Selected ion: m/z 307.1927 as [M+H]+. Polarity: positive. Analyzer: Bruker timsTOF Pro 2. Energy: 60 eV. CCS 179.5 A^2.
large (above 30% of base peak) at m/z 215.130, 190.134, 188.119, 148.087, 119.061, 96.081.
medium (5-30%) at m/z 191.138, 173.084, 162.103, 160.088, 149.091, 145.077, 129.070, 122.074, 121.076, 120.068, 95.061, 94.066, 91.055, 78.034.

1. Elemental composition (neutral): C19H22N4
2. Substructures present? aniline nitrogen, benzene ring, pyrrolidine, pyrazole, pyrimidine
3. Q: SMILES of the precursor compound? Cc1ccc(-c2nn3c(N4CCCC4)cc(C)nc3c2C)cc1
